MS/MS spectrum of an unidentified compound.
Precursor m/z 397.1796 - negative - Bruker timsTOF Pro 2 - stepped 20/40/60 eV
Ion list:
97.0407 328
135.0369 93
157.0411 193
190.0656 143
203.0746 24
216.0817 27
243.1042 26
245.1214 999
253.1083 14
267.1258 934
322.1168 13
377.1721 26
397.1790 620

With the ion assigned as [M-H]-, the free molecule has mass 397.1796 + 1.0073 = 398.1869.
Accurate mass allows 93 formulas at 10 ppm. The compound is C20H23FN6O2 (+0.6 ppm, 12 rings plus double bonds).
Annotated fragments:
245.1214 C13H14FN4-, loss of C7H8N2O2
97.0407 C4H5N2O-, loss of C16H17FN4O
Q: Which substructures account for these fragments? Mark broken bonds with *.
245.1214 *Nc1cc(-c2nnc3n2CCCCC3)ccc1F
97.0407 *Cc1nc(C)no1
The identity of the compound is Cc1noc(CCCC(=O)Nc2cc(-c3nnc4n3CCCCC4)ccc2F)n1, formula C20H23FN6O2.
